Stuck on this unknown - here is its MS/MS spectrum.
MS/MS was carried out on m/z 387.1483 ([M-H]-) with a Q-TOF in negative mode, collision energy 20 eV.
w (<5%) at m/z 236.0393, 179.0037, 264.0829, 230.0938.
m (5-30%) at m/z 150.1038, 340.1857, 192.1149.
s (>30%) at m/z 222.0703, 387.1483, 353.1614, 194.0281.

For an [M-H]- ion, the uncharged species has mass 387.1483 + 1.0073 = 388.1556 Da.
Note: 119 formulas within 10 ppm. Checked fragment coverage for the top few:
C12H21FN10O2S +0.5 ppm, 95%
C14H25ClN8OS -1.2 ppm, 97%
C19H24N4O3S -3.4 ppm, 97%
C15H20N10OS +3.5 ppm, 97%
NOTE: C19H24N4O3S and C15H20N10OS tie on coverage -> reporting C19H24N4O3S (-3.4 ppm, RDBE 10)
How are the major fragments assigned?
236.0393 C11H10NO3S-, loss of C8H13N3
222.0703 C10H12N3OS-, loss of C9H11NO2
194.0281 C9H8NO2S-, loss of C10H15N3O
192.1149 C10H14N3O-, loss of C9H9NO2S
150.1038 C8H12N3-, loss of C11H11NO3S
The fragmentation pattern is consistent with COc1ccc(NC(=O)CSCC(=O)Nc2c3c(nn2C)CCCC3)cc1, formula C19H24N4O3S.
